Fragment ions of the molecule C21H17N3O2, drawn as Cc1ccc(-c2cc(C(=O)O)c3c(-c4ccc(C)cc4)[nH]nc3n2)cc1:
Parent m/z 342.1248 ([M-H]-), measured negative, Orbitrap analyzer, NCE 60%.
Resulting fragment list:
41.0140 <3>,
64.0186 <11>,
116.0500 <2>,
130.0654 <9>,
154.0653 <6>,
180.0683 <21>,
181.0761 <100>,
182.0715 <5>,
206.0709 <2>,
208.0870 <8>,
270.1272 <3>,
271.1230 <8>,
297.1256 <3>,
298.1338 <64>
